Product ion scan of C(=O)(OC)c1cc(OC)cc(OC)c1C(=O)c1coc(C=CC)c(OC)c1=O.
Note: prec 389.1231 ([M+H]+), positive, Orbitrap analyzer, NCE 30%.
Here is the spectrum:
357.097/32 C19H17O7+
329.103/27 C18H17O6+
313.108/5 C18H17O5+
211.061/100 C10H11O5+
193.050/44 C10H9O4+
165.055/11 C9H9O3+
137.060/9 C8H9O2+
69.034/10
